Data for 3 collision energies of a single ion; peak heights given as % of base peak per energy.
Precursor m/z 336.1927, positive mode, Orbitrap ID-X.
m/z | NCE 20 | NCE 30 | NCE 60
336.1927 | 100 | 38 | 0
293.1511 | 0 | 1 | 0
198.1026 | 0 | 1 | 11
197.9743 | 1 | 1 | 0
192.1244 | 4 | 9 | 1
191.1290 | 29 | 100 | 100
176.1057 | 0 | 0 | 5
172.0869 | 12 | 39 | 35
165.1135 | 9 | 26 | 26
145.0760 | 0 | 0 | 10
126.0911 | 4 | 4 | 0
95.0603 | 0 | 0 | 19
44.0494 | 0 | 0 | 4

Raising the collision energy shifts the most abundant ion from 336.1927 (C18H22N7+) to 191.1290 (C10H15N4+).
The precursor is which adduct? [M+H]+. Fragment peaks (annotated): 198.1026 C12H12N3+, 191.1290 C10H15N4+, 172.0869 C10H10N3+, 165.1135 C8H13N4+. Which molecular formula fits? C18H21N7. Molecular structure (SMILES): CN(C)c1cc(N2CCN(c3ncnc4ccccc34)CC2)ncn1.
